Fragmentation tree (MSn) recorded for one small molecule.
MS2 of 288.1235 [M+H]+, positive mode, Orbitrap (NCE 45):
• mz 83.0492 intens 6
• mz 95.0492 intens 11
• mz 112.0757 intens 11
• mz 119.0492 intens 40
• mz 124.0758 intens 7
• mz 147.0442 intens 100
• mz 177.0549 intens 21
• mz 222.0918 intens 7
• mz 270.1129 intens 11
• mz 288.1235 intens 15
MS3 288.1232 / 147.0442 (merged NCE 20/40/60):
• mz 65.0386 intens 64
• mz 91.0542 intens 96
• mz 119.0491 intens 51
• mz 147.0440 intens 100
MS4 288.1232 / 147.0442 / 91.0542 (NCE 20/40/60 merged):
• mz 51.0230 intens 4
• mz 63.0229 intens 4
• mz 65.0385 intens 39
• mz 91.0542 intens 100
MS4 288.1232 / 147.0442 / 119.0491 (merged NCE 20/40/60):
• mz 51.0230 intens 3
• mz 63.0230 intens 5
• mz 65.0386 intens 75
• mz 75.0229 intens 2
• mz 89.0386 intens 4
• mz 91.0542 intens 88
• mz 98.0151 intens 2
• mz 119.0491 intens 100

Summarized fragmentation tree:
C16H18NO4+, minus C7H11NO2 gives C9H7O2+, minus C2O2 gives C7H7+
C16H18NO4+, minus C7H11NO2 gives C9H7O2+, minus CO gives C8H7O+
Which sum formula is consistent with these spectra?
C16H17NO4
Assign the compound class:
Lycorine-type amaryllidaceae alkaloids
Which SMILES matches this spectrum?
OC1C=C2CCN3Cc4cc5c(cc4C(C1O)C23)OCO5
Identify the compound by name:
lycorine
Has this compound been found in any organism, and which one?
Crinum asiaticum, Sternbergia lutea and others
